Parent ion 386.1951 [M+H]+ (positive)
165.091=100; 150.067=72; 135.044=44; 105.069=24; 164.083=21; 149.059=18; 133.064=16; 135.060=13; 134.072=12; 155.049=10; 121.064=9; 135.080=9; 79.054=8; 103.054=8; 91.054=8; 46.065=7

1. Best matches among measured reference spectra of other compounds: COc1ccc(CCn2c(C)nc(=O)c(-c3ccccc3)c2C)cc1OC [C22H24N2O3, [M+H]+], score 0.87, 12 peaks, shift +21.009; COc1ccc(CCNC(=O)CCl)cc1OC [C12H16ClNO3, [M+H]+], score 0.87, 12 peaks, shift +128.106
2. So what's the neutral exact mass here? 385.1889
3. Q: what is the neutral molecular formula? C22H27NO5
4. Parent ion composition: C22H28NO5+
5. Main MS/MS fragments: 165.091 C10H13O2+; 164.083 C10H12O2+; 150.067 C9H10O2+; 135.044 C8H7O2+; 105.069 C8H9+
6. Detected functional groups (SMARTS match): amide, methoxy, benzene ring
7. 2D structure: COc1ccc(CCNC(=O)COc2cccc3c2OC(C)(C)C3)cc1OC
8. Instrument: Orbitrap ID-X
9. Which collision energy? NCE 60
